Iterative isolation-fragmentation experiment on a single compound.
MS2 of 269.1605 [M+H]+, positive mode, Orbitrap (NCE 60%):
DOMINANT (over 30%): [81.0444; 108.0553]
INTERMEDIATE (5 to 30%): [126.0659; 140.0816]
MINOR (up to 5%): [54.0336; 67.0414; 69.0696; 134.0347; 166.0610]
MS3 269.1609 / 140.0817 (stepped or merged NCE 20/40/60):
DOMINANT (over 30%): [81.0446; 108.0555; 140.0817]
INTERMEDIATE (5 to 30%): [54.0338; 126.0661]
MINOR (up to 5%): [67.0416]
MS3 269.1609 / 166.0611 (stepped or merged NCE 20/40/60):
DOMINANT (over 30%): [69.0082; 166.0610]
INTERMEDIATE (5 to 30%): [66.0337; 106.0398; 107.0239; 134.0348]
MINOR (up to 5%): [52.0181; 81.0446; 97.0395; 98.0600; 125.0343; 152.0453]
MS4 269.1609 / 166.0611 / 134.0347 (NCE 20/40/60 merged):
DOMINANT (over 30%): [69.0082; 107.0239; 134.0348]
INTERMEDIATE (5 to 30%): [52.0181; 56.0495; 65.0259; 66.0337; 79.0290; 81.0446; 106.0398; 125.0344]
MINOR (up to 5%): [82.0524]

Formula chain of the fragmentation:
C12H21N4O3+, minus C6H11NO2 gives C6H10N3O+
C12H21N4O3+, minus C5H13NO gives C7H8N3O2+, minus CH4O gives C6H4N3O+
formula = C12H20N4O3
smiles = CC(C)C(CO)NC(=O)Nc1nccc(COC)n1
